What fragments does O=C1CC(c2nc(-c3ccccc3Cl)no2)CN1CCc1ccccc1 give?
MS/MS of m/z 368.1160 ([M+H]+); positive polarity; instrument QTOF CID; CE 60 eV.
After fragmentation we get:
tall (over 30%) at m/z 105.0707 [C8H9+].
medium (5 to 30%) at m/z 77.0399 [C6H5+], 79.0555 [C6H7+], 103.0550 [C8H7+].
short (up to 5%) at m/z 91.0553 [C7H7+], 115.0548 [C9H7+].
